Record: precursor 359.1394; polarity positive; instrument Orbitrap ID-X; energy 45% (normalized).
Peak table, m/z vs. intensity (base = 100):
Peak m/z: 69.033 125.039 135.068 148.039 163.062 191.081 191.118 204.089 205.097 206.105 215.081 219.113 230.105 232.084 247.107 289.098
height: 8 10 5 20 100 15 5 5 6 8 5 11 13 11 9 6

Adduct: [M+H]+
Formula: C19H19FN2O4
Smiles: COc1ccc(NC(=O)COc2ccccc2F)cc1N1CCCC1=O
Name: 2-(2-fluorophenoxy)-N-[4-methoxy-3-(2-oxopyrrolidin-1-yl)phenyl]acetamide
